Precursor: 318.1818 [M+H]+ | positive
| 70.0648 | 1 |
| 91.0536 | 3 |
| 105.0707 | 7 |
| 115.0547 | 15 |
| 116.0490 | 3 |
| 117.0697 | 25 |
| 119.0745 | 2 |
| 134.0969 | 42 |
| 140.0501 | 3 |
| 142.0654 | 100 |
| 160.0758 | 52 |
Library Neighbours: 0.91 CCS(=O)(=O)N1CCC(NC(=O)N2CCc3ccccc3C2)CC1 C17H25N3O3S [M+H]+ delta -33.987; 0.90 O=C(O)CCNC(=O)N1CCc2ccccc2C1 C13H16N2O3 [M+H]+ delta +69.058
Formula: C17H23N3O3
Precursor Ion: C17H24N3O3+
Diagnostic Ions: 91.0536 = benzyl/tropylium
Smiles: COC(=O)N1CCC(NC(=O)N2CCc3ccccc3C2)CC1
Instrument: Bruker timsTOF Pro 2
Collision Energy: 40 eV
Ccs: 176.2
